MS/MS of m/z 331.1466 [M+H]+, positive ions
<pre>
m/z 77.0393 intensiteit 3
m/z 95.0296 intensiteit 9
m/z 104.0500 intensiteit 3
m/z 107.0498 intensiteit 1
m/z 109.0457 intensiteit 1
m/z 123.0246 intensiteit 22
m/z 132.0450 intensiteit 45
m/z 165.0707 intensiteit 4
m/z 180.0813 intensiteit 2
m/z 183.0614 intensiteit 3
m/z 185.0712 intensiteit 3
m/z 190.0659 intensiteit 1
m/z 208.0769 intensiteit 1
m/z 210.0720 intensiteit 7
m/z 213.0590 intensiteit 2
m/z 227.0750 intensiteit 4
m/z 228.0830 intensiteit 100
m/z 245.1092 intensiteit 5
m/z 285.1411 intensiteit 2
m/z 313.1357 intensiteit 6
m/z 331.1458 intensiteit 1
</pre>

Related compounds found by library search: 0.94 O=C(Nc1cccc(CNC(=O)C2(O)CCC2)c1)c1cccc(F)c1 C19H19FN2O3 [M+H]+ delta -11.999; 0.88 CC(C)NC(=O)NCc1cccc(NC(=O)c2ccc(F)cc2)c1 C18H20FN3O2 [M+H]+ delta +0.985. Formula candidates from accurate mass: C13H22F4N2OS (+1.3 ppm), C18H19FN2O3 (+4.1 ppm), C26H18 (-4.6 ppm), C14H25ClF2O4 (-4.9 ppm), C15H23FN2O3S (-6.1 ppm); 58 CHNOPSFCl formulas within 10 ppm. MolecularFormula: C18H19FN2O3. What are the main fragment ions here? 313.1357 C18H18FN2O2+, 228.0830 C14H11FNO+, 210.0720 C14H9FN+, 123.0246 C7H4FO+, 95.0296 C6H4F+. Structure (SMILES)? CC(C)(O)C(=O)NCc1cccc(NC(=O)c2cccc(F)c2)c1. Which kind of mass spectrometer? Bruker timsTOF Pro 2. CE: stepped 20/40/60 eV. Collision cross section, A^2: 178.6.
